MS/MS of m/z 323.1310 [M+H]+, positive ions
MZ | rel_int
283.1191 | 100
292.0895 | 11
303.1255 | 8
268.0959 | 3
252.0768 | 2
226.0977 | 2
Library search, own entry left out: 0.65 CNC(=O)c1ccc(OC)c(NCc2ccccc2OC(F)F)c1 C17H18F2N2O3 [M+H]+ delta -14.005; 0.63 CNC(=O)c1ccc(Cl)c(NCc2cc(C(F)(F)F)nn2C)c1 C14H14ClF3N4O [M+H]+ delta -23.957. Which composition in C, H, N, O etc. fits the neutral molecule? C15H16F2N4O2. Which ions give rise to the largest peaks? 303.1255 C15H16FN4O2+, 292.0895 C14H12F2N3O2+, 283.1191 C15H15N4O2+. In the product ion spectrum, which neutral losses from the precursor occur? FH (hydrogen fluoride) to 303.1255; CH5N (methylamine) to 292.0895. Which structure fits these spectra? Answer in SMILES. CNC(=O)c1ccc(C)c(NC(=O)c2cn(C)nc2C(F)F)c1. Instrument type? Orbitrap ID-X. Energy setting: NCE 20%.
